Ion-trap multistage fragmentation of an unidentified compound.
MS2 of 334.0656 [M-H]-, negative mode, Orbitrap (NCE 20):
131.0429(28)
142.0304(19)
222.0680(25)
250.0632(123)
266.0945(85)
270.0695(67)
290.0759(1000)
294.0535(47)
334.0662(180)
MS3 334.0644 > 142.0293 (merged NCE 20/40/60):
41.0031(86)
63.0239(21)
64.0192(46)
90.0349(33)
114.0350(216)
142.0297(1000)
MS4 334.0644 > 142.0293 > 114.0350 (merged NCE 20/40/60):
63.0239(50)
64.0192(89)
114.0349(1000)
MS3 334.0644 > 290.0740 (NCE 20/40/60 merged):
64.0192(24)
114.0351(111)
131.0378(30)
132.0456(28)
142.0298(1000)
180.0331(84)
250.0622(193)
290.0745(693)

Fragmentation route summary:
C15H10F2N3O4- -(C6H6F2N2O3)-> C9H4NO- -(CO)-> C8H4N-
C15H10F2N3O4- -(CO2)-> C14H10F2N3O2-
Empirical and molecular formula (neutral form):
C15H11F2N3O4
Tentative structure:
o1c(C(=O)O)cc2cc(NC(=O)c3cnn(C)c3C(F)F)ccc12
